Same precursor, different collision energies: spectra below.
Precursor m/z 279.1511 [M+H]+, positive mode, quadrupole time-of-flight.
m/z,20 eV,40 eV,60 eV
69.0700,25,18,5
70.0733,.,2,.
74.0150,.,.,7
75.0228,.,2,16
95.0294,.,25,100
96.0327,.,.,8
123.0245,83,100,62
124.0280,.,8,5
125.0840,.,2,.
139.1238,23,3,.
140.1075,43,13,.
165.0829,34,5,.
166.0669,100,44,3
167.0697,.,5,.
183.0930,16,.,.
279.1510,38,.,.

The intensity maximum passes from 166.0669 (C9H9FNO+) at low energy to 95.0294 (C6H4F+) at high energy.
{"fragments": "183.0930 C9H12FN2O+, 166.0669 C9H9FNO+, 165.0829 C9H10FN2+, 140.1075 C8H14NO+, 139.1238 C8H15N2+, 123.0245 C7H4FO+, 95.0294 C6H4F+, 75.0228 C6H3+", "formula": "C15H19FN2O2", "smiles": "C=CC(C)(C)C(=O)NCCNC(=O)c1ccc(F)cc1"}
